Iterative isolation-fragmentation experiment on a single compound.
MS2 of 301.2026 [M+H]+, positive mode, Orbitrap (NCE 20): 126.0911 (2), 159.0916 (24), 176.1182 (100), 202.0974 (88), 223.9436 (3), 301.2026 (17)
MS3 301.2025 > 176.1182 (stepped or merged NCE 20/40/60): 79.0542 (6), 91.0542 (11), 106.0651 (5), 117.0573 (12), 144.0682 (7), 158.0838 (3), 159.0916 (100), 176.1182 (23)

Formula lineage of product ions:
C17H25N4O+ -(C7H11NO)-> C10H14N3+
{"formula": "C17H24N4O", "smiles": "c1(CNC(=O)NCC2CCCC2)nc2cc(C)ccc2n1C"}
